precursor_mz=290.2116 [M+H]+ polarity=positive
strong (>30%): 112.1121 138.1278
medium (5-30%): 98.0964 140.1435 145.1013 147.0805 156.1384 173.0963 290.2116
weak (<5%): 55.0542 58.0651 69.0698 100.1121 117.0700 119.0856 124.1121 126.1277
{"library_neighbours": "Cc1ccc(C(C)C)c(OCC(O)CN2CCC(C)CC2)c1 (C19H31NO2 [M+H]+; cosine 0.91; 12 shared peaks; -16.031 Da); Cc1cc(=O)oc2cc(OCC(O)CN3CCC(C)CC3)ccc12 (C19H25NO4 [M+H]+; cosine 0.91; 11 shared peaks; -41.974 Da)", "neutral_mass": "289.2042", "formula": "C18H27NO2", "fragments": "173.0963 C12H13O+, 156.1384 C9H18NO+, 147.0805 C10H11O+, 145.1013 C11H13+, 140.1435 C9H18N+, 138.1278 C9H16N+, 112.1121 C7H14N+, 98.0964 C6H12N+", "smiles": "CC1CCCN(CC(O)COc2ccc3c(c2)CCC3)C1", "instrument": "Orbitrap ID-X", "collision_energy": "NCE 45%"}
